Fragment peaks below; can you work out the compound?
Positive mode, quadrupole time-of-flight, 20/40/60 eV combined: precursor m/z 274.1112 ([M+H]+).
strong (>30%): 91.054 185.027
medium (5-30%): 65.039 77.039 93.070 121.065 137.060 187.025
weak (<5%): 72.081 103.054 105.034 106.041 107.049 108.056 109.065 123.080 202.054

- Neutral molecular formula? C12H19NO4S
- Annotation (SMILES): CCC(CO)NS(=O)(=O)c1cc(C)ccc1OC
